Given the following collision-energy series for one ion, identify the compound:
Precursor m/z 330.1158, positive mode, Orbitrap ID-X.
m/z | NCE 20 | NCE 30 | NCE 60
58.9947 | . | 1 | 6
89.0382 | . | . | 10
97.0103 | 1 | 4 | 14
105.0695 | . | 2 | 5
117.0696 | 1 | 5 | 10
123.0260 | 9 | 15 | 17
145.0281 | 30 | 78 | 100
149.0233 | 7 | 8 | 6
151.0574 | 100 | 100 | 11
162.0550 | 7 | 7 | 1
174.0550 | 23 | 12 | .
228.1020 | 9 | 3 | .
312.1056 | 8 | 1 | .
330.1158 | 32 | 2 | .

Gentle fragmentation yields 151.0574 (C9H11S+) as the main ion, while stronger fragmentation makes 145.0281 (C9H5O2+) the main ion.
What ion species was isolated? [M+H]+
Determine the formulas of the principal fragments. 174.0550 C10H8NO2+, 151.0574 C9H11S+, 145.0281 C9H5O2+, 123.0260 C7H7S+, 97.0103 C5H5S+
Chemical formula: C18H19NO3S
Inferred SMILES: O=C(NCCC(CCO)c1cccs1)c1cc2ccccc2o1
